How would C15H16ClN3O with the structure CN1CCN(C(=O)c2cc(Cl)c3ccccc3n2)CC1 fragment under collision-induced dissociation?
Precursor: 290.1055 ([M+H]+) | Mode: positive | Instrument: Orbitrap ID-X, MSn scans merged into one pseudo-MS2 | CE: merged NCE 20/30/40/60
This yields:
strong (>30%): 162.0104 [C9H5ClN+] 180.0210 233.0476 [C12H10ClN2O+] 247.0632 [C13H12ClN2O+] 290.1055 [C15H17ClN3O+]
medium (5-30%): 45.0335 127.0415 [C9H5N+] 189.0213 [C10H6ClN2+] 272.0949 [C15H15ClN3+]
weak (<5%): 58.0650 [C3H8N+] 154.0398 191.0370 [C10H8ClN2+] 259.0631 [C14H12ClN2O+]
